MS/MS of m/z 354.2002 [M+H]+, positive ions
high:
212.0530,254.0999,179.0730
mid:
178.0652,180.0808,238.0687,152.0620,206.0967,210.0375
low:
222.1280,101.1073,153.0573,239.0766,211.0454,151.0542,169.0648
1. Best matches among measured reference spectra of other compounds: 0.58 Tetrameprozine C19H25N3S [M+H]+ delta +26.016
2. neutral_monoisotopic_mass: 353.1926
3. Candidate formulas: C21H27N3S (+1.0 ppm), C17H30ClF2NO2 (-1.1 ppm), C20H29ClFNO (+2.1 ppm), C18H28FN3OS (-2.2 ppm), C19H29FNO2P (+2.6 ppm); 15 CHNOPSFCl formulas within 5 ppm
4. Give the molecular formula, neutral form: C21H27N3S
5. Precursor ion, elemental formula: C21H28N3S+
6. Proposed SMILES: CC(C)c1ccc2c(c1)C(N1CCN(C)CC1)Cc1cccnc1S2
7. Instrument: Orbitrap ID-X, MSn scans merged into one pseudo-MS2
8. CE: stepped or merged NCE 20/30/40/60
